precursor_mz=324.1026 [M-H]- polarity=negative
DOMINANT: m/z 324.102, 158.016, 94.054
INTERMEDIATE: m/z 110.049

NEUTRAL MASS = 325.1096
CANDIDATE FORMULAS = C14H19N3O4S (+0.8 ppm), C16H21Cl2N3 (-4.2 ppm), C18H11N7 (+7.0 ppm), C10H15N9O2S (+9.0 ppm); 56 CHNOPSFCl formulas within 10 ppm
FORMULA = C14H19N3O4S
SMILES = COc1ccc(N(C)S(=O)(=O)c2c(C)n[nH]c2C)c(OC)c1
INSTRUMENT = Bruker timsTOF Pro 2
COLLISION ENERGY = 20/40/60 eV combined
CCS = 169.7
